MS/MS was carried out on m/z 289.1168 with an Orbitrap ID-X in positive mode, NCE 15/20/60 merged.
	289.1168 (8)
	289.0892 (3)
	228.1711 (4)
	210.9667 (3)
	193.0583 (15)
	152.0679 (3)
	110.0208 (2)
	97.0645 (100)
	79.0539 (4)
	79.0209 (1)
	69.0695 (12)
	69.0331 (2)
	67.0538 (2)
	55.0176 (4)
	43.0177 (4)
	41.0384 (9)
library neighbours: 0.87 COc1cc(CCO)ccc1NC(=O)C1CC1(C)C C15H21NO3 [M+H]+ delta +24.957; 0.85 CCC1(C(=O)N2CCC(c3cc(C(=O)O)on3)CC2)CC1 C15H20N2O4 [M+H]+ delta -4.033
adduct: [M+H]+
formula: C13H15F3N2O2
smiles: CC1(C)CC1C(=O)Nc1cccn(CC(F)(F)F)c1=O
